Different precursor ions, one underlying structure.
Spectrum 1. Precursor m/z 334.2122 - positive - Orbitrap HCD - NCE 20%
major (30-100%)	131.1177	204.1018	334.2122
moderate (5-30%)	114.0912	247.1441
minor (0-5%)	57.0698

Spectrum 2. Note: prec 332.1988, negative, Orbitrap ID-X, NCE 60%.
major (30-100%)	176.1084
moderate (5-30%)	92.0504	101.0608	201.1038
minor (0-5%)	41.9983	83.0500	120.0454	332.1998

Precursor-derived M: 333.2049 from 334.2122 as [M+H]+; 333.2061 from 332.1988 as [M-H]-.
Question: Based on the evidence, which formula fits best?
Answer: C18H27N3O3
Question: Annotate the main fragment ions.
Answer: from the [M-H]- precursor, 201.1038 C12H13N2O-; 176.1084 C11H14NO-; 92.0504 C6H6N-; 83.0500 C5H7O-
Question: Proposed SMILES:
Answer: CC(C)(C)C(=O)Nc1ccccc1C(=O)NCCN1CCOCC1
Question: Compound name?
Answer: 2-[(2,2-dimethylpropanoyl)amino]-N-[2-(4-morpholinyl)ethyl]benzamide
